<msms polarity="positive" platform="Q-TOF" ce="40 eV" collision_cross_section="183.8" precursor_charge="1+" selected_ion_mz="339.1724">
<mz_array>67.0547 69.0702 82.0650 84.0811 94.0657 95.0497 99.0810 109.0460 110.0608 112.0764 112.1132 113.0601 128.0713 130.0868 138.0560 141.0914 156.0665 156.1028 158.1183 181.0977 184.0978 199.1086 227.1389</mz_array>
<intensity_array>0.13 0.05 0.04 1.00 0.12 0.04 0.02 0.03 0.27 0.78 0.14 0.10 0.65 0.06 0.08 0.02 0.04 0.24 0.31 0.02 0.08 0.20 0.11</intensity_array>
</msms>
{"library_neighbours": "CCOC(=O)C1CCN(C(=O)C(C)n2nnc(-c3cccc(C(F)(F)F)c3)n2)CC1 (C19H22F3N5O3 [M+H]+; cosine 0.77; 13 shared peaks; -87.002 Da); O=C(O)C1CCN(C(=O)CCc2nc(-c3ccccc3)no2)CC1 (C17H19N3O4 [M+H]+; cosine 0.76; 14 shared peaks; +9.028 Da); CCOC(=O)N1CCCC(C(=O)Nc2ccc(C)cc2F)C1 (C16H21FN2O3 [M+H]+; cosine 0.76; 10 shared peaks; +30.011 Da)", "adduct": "[M+H]+", "neutral_mass": "338.1642", "candidate_formulas": "C10H20F6N6 (-0.7 ppm), C17H23FN2O4 (+2.8 ppm), C17H26N2O3S (-3.8 ppm); 45 CHNOPSFCl formulas within 10 ppm", "formula": "C17H23FN2O4", "precursor_ion": "C17H24FN2O4+", "diagnostic_ions": "84.0811 = tetrahydropyridinium (piperidine type)", "name": "ethyl 1-{[2-(4-fluorophenoxy)ethyl]carbamoyl}piperidine-4-carboxylate", "smiles": "N1(C(=O)NCCOc2ccc(F)cc2)CCC(C(=O)OCC)CC1"}
